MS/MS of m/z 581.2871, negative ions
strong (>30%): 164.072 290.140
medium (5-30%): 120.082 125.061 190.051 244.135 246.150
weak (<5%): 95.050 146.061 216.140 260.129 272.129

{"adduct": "[2M-H]-", "formula": "C16H21NO4", "fragments": "290.140 C16H20NO4-; 272.129 C16H18NO3-; 246.150 C15H20NO2-; 244.135 C15H18NO2-; 190.051 C10H8NO3-; 164.072 C9H10NO2-; 125.061 C7H9O2-; 120.082 C8H10N-", "groups": "carboxylic acid; amide; benzene ring", "smiles": "O=C(O)CCc1cccc(NC(=O)CC2CCCCO2)c1", "name": "3-{3-[2-(oxan-2-yl)acetamido]phenyl}propanoic acid", "instrument": "Bruker timsTOF Pro 2", "collision_energy": "60 eV", "ccs": "223.8"}
